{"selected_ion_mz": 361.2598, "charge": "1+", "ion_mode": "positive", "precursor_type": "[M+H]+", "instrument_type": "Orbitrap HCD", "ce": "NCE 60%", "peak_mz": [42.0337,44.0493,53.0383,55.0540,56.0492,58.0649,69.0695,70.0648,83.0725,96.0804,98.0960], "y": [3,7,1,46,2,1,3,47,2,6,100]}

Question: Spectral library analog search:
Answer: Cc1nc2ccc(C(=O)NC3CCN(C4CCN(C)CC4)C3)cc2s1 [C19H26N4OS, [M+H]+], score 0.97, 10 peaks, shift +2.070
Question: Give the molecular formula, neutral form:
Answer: C20H32N4O2
Question: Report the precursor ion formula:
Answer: C20H33N4O2+
Question: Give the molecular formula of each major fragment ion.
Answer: 98.0960 C6H12N+; 96.0804 C6H10N+; 70.0648 C4H8N+; 55.0540 C4H7+; 44.0493 C2H6N+
Question: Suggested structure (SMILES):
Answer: COCc1cccc(NC(=O)NC2CCN(C3CCN(C)CC3)CC2)c1
